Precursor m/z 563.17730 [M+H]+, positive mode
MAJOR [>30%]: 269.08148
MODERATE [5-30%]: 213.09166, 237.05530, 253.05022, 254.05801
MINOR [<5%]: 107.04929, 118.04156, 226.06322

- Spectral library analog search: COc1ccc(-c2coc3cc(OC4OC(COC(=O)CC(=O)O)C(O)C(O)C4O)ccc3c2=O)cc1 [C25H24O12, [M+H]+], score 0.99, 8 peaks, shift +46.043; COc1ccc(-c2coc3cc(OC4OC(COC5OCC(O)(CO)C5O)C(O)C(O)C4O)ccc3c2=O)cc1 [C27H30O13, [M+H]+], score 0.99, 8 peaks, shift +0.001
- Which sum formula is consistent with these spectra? C27H30O13
- Note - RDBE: 13
- Which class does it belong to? Isoflavonoids / Isoflavonoid O-glycosides
- Detected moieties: alcohol; methoxy; glycoside; benzene ring
- 2D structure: COc1ccc(-c2coc3cc(OC4OC(CO)C(O)C(O)C4OC4OCC(O)(CO)C4O)ccc3c2=O)cc1
- What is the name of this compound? Glycyroside
- Reported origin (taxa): Spatholobus suberectus, Glycyrrhiza uralensis
- MS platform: Orbitrap ID-X
- Energy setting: 60% (normalized)
